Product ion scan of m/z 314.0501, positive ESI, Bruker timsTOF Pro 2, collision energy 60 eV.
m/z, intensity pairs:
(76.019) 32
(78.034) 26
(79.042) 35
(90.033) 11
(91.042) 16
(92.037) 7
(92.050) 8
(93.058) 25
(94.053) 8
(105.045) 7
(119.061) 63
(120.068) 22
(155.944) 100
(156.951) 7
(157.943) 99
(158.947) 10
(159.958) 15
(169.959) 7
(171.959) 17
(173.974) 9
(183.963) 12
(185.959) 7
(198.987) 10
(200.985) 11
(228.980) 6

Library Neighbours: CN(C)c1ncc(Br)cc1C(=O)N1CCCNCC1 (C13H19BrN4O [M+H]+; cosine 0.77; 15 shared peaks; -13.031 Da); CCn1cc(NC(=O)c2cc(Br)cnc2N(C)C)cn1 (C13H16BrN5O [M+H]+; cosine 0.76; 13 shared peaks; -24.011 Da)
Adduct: [M+H]+
Formula: C12H16BrN3O2
Fragments: 198.987 C7H8BrN2+; 183.963 C6H5BrN2+; 169.959 C6H5BrN+; 155.944 C5H3BrN+; 119.061 C7H7N2+; 79.042 C5H5N+; 78.034 C5H4N+
Groups: amide; pyridine; morpholine; aryl bromide
Smiles: CN(C)c1ncc(Br)cc1C(=O)N1CCOCC1
